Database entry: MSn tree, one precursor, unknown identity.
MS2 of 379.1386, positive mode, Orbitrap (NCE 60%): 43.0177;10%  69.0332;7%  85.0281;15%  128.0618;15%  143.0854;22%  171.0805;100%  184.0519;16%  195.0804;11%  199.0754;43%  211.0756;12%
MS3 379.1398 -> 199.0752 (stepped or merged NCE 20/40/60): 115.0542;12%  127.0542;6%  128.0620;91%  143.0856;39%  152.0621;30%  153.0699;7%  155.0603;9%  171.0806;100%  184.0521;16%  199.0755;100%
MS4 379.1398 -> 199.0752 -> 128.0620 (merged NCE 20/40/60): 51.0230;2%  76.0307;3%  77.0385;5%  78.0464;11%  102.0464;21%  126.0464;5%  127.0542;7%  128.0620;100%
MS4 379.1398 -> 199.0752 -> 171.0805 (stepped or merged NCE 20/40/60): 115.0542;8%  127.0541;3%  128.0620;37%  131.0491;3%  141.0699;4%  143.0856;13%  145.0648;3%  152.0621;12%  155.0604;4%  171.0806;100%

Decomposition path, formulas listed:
C19H23O8+ -(C6H12O6)-> C13H11O2+ -(C3H3O2)-> C10H8+
C19H23O8+ -(C6H12O6)-> C13H11O2+ -(CO)-> C12H11O+
adduct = [M+H]+
formula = C19H22O8
class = Organic oxygen compounds > Organooxygen compounds > Carbohydrates and carbohydrate conjugates
name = Ethanone, 1-[1-(beta-D-glucopyranosyloxy)-8-hydroxy-3-methyl-2-naphthalenyl]-
smiles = CC(=O)c1c(C)cc2cccc(O)c2c1OC1OC(CO)C(O)C(O)C1O
